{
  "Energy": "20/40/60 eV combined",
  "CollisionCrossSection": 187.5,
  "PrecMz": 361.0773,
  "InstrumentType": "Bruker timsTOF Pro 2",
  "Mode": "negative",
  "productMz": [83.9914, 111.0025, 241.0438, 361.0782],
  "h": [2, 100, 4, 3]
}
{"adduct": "[M-H]-", "neutral_mass": "362.0837", "candidate_formulas": "C11H22Cl2FN4O2P (+1.2 ppm), C19H14N4O2S (+2.3 ppm), C9H21ClFN6O2PS (-3.1 ppm), C11H10F4N8O2 (-4.7 ppm), C16H18N4O2S2 (-7.0 ppm); 133 CHNOPSFCl formulas within 10 ppm", "formula": "C19H14N4O2S", "fragments": "241.0438 C13H9N2OS-; 111.0025 C4H3N2S-", "rdbe": "15", "smiles": "O=C(Nc1ccncc1)c1oc2ccccc2c1CSc1ncccn1"}
